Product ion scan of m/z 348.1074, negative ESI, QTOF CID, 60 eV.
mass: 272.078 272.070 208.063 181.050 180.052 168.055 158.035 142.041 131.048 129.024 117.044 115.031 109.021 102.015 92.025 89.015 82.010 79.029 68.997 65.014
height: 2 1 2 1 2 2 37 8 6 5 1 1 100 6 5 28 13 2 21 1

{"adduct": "[M-H]-", "formula": "C16H14F3N5O", "name": "N-(1-cyclopropyl-1H-1,3-benzodiazol-2-yl)-1-(2,2,2-trifluoroethyl)-1H-pyrazole-3-carboxamide", "smiles": "O=C(Nc1nc2ccccc2n1C1CC1)c1ccn(CC(F)(F)F)n1"}
